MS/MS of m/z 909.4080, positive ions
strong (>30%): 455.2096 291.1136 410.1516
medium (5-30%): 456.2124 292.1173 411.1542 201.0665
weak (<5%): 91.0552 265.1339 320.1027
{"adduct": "[2M+H]+", "neutral_mass": "454.2005", "formula": "C27H26N4O3", "rdbe": "17", "smiles": "c1c(NC(=O)c2cn(Cc3ccccc3)nc2-c2cccc(OC)c2)cccc1C(=O)NCC", "instrument": "Bruker timsTOF Pro 2", "collision_energy": "20/40/60 eV combined", "ccs": "290.2"}
